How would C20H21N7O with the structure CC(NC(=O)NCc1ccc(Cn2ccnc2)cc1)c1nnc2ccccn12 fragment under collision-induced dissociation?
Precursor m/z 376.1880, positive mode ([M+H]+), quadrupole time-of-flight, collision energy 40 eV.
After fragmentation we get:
mz  relative abundance  assignment
146.0720  1.00  C8H8N3+
91.0548  0.69  C7H7+
171.0925  0.27  C11H11N2+
120.0563  0.20  C6H6N3+
189.0784  0.15  C9H9N4O+
93.0452  0.08
